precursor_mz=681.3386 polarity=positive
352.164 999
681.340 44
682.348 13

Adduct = [2M+Na]+
Formula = C18H23N3O3
Fragments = 352.164 C18H23N3NaO3+
Instrument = Bruker timsTOF Pro 2
Collision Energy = stepped 20/40/60 eV
Ccs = 252.6
